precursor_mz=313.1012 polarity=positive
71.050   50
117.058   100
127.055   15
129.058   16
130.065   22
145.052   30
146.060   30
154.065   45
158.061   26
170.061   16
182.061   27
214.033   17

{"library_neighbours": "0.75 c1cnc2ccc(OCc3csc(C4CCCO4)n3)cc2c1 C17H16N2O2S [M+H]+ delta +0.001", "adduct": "[M+H]+", "candidate_formulas": "C10H16N8S2 (0.0 ppm), C11H22Cl2N4S (-1.0 ppm), C14H17FN2O3S (-1.5 ppm), C17H16N2O2S (+2.2 ppm), C14H20ClF3S (+4.1 ppm); 58 CHNOPSFCl formulas within 10 ppm", "formula": "C17H16N2O2S", "smiles": "c1cc(OCc2csc(C3CCCO3)n2)c2cccnc2c1", "instrument": "Bruker timsTOF Pro 2", "collision_energy": "60 eV", "ccs": "175.8"}
